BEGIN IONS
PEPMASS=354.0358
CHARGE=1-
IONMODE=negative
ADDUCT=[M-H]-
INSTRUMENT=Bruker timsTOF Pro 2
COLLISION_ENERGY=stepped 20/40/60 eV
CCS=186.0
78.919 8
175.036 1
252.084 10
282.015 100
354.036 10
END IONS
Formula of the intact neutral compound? C15H18BrNO4
Which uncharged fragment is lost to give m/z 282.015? C3H4O2
functional_groups: carboxylic acid; amide; benzene ring; aryl bromide
Resolved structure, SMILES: O=C(O)CCN(C(=O)c1ccc(Br)cc1)C1CCOCC1
